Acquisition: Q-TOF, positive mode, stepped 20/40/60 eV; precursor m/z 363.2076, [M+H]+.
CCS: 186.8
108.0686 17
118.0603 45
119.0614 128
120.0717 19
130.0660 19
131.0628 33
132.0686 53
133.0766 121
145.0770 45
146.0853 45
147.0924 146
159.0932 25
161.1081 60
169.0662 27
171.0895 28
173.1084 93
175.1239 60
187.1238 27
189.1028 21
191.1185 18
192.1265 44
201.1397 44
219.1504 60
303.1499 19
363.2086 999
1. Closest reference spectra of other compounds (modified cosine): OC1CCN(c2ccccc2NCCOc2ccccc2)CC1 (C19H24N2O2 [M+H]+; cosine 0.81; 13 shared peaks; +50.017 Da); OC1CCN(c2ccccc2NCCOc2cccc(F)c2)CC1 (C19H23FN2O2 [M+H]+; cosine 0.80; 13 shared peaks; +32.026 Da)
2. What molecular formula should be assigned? C23H26N2O2
3. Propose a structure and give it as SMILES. OC1CCN(c2ccccc2NCCOc2ccc3ccccc3c2)CC1
4. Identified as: 1-(2-{[2-(naphthalen-2-yloxy)ethyl]amino}phenyl)piperidin-4-ol
